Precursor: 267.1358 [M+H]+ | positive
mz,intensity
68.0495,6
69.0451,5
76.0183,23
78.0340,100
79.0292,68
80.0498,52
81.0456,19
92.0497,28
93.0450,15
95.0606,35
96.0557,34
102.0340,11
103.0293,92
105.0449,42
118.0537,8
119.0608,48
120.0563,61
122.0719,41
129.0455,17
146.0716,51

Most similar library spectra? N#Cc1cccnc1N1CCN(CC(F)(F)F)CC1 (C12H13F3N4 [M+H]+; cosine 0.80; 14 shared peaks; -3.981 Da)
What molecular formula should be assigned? C14H14N6
What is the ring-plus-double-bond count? 11
Groups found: nitrile, pyridine, piperazine, pyrimidine
Annotation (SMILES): N#Cc1cccnc1N1CCN(c2ncccn2)CC1
Which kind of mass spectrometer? Bruker timsTOF Pro 2
Collision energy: 60 eV
CCS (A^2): 157.0
